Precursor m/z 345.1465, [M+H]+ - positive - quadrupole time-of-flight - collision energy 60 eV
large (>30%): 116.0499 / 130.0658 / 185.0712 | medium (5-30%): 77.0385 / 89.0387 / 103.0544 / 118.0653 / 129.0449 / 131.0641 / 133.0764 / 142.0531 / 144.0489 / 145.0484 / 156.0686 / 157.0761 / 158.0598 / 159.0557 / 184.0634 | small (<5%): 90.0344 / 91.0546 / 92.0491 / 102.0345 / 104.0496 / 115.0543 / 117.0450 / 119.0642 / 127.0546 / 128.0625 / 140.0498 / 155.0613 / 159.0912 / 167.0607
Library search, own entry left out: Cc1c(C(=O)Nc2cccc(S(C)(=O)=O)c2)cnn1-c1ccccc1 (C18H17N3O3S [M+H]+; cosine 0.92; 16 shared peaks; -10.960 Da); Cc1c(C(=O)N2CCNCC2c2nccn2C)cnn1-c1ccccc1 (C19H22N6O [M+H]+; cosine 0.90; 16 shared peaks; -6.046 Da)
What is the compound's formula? C19H16N6O
Precursor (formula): C19H17N6O+
Enter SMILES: Cc1c(C(=O)Nc2cccc(-c3nnc[nH]3)c2)cnn1-c1ccccc1
